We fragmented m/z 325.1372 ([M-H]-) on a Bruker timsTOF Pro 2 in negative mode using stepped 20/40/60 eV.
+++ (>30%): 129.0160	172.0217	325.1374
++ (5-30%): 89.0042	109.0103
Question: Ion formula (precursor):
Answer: C16H19F2N2O3-
Question: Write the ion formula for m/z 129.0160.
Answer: C6H3F2O-
Question: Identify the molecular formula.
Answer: C16H20F2N2O3
Question: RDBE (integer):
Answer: 7
Question: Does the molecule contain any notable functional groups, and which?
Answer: amide, phenol, benzene ring, aryl fluoride
Question: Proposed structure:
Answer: O=C(NCCC(=O)N1CCCCCC1)c1c(O)cc(F)cc1F
